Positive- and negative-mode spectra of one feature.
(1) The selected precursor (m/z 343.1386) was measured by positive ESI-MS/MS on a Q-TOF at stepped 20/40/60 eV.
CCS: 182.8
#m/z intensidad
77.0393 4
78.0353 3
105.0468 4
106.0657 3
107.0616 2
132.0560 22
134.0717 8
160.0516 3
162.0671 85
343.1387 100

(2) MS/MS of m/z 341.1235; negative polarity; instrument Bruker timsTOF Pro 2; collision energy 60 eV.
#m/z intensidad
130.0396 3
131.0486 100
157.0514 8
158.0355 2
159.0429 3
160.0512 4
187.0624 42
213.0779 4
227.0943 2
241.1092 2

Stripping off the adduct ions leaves 342.1313 from 343.1386 as [M+H]+; 342.1308 from 341.1235 as [M-H]-.
Elemental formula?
C15H17F3N4O2
Main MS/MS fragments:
from the [M-H]- precursor, 213.0779 C11H9N4O-, 187.0624 C9H7N4O-, 160.0512 C8H6N3O-, 157.0514 C8H5N4-, 130.0396 C7H4N3-
Can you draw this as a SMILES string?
Cc1[nH]nc2ncc(C(=O)N3CC(C(F)(F)F)OC(C)(C)C3)cc12
What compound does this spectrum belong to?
2,2-dimethyl-4-{3-methyl-2H-pyrazolo[3,4-b]pyridine-5-carbonyl}-6-(trifluoromethyl)morpholine
